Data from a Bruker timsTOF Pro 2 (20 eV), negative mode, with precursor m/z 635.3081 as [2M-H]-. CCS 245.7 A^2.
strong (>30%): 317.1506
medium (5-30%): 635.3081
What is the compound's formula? C17H22N2O4
